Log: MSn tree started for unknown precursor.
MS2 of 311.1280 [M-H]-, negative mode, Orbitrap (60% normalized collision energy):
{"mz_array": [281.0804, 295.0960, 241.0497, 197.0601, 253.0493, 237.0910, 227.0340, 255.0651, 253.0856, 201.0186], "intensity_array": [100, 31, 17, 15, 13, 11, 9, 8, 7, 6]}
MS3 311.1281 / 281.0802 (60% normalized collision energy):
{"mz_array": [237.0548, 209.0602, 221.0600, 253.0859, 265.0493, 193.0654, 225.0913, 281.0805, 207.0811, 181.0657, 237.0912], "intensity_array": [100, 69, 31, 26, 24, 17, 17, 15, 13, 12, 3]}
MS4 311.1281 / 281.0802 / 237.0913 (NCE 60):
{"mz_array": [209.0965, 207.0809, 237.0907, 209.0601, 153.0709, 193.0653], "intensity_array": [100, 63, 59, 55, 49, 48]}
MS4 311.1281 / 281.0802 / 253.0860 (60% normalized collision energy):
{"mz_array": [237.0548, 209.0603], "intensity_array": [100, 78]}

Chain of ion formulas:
C19H19O4-, minus C2H6 gives C17H13O4-, minus CO2 gives C16H13O2-
C19H19O4-, minus C2H6 gives C17H13O4-, minus CO gives C16H13O3-
FORMULA	C19H20O4
CLASS	Coumarins and derivatives / Pyranocoumarins
SMILES	C=CC(C)(C)c1c2c(c(O)c3ccc(=O)oc13)C=CC(C)(C)O2
NAME	nor-Dentatin
REPORTED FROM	Clausena excavata, Citrus trifoliata, Paramignya monophylla, among others
